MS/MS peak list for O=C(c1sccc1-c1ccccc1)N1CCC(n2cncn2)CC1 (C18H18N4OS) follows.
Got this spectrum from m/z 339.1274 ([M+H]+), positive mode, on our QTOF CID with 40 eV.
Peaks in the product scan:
- m/z: 115.0548, height: 8
- m/z: 159.0271, height: 10, assignment: C10H7S+
- m/z: 187.0222, height: 100, assignment: C11H7OS+
